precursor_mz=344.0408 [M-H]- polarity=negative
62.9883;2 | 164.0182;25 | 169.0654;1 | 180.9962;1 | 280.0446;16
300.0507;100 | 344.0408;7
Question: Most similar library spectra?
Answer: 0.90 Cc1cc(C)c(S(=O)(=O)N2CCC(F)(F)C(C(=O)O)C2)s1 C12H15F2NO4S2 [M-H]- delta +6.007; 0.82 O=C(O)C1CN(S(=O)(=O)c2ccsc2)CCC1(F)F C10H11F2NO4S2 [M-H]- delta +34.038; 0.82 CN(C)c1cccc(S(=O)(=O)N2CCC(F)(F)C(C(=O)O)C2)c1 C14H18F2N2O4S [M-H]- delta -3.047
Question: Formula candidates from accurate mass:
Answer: C14H13F2NO5S (-0.5 ppm), C16H11NO8 (-1.1 ppm), C15H6F3N5O2 (+2.1 ppm); 55 CHNOPSFCl formulas within 5 ppm
Question: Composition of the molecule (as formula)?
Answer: C14H13F2NO5S
Question: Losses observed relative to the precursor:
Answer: CO2 (carbon dioxide) to 300.0507
Question: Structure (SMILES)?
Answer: c1cccc2cc(S(=O)(=O)N3CCC(F)(F)C(C(=O)O)C3)oc12
Question: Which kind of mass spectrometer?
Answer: Orbitrap ID-X
Question: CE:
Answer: 15% (normalized)
